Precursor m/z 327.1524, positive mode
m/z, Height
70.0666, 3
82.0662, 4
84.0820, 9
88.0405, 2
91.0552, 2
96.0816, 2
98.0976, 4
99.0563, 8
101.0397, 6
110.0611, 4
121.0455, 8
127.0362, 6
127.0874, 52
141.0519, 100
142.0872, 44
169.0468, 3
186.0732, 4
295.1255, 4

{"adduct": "[M+H]+", "formula": "C16H20F2N2O3", "smiles": "COC(=O)N1CCC(NC(=O)CCc2cccc(F)c2F)CC1", "instrument": "Bruker timsTOF Pro 2", "collision_energy": "40 eV", "ccs": "168.9"}
